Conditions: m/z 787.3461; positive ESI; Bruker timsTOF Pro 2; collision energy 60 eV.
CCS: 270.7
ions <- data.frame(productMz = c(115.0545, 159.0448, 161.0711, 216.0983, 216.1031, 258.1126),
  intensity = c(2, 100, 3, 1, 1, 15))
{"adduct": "[2M+H]+", "neutral_mass": "393.1689", "formula": "C22H23N3O4", "fragments": "258.1126 C15H16NO3+, 159.0448 C10H7O2+", "smiles": "CCN(CCC(=O)Nc1ccc(C(N)=O)cc1)C(=O)C1=Cc2ccccc2OC1"}
